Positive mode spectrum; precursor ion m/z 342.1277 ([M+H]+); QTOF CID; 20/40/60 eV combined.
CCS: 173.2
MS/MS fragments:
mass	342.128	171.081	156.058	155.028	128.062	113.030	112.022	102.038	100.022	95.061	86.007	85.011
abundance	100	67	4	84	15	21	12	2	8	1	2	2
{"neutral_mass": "341.1198", "precursor_ion": "C18H20N3O2S+", "fragments": "171.081 C12H11O+, 155.028 C6H7N2OS+, 113.030 C5H7NS+", "formula": "C18H19N3O2S", "rdbe": "11", "groups": "methoxy; urea; benzene ring; thiazole", "smiles": "COc1ccc2cc(CNC(=O)NCc3scnc3C)ccc2c1"}
